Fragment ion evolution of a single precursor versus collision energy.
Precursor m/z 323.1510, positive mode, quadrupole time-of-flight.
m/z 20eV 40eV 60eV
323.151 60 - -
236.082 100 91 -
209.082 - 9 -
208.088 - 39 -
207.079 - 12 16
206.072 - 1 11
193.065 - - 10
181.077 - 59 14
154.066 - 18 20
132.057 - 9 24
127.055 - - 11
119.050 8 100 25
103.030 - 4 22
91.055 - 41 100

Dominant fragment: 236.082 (C14H10N3O+) at low energy, 91.055 (C7H7+) at high energy.
What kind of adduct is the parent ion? [M+H]+. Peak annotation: 236.082 C14H10N3O+; 208.088 C13H10N3+; 206.072 C13H8N3+; 181.077 C12H9N2+; 154.066 C11H8N+; 132.057 C7H6N3+; 119.050 C8H7O+; 103.030 C6H3N2+. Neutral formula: C18H18N4O2. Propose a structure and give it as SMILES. N1(C(=O)c2cccc(CNc3ncccc3C#N)c2)CCOCC1.
